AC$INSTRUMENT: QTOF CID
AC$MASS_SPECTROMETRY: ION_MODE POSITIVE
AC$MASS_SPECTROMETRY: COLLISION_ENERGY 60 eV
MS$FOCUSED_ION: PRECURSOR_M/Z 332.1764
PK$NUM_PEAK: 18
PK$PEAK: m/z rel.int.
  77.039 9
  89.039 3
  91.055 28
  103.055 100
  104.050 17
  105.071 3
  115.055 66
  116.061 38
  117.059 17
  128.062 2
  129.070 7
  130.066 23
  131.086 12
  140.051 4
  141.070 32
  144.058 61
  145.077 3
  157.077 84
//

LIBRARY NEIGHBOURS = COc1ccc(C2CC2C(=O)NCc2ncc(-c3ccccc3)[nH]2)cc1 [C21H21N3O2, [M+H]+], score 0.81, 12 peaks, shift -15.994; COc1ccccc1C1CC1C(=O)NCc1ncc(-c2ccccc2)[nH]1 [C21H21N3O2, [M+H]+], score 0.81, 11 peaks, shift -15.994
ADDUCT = [M+H]+
FORMULA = C21H21N3O
RDBE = 13
SMILES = c1cccc(C2CC2C(=O)NCc2ncc(-c3ccccc3)[nH]2)c1C
